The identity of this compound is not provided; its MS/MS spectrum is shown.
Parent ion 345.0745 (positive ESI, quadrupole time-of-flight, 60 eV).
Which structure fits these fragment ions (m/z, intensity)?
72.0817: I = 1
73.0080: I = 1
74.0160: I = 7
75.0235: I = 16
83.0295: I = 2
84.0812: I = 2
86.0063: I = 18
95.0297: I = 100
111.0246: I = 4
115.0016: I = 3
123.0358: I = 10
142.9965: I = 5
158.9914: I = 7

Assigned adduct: [M+H]+. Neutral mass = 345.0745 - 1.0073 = 344.0672 Da.
114 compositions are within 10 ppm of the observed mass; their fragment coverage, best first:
C14H15ClF2N4S -0.5 ppm, 100%
C14H17FN2O3S2 +2.2 ppm, 100%
C11H10F2N6O5 -2.5 ppm, 100%
Tie-break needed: C14H17FN2O3S2 = C11H10F2N6O5 on fragment coverage. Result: C14H17FN2O3S2 (+2.2 ppm, RDBE 7).
The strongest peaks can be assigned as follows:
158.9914 C6H4FO2S+, loss of C8H14N2OS
142.9965 C6H4FOS+, loss of C8H14N2O2S
95.0297 C6H4F+, loss of C8H14N2O3S2
86.0063 C3H4NS+, loss of C11H14FNO3S
75.0235 C6H3+, loss of C8H15FN2O3S2
Substructures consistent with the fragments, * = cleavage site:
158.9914 *S(=O)(=O)c1ccccc1F
95.0297 *c1ccccc1F
86.0063 *C1CSCN1*
75.0235 *c1ccccc1*
Spectrum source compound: CN(C(=O)C1CSCN1S(=O)(=O)c1ccccc1F)C1CC1, C14H17FN2O3S2.
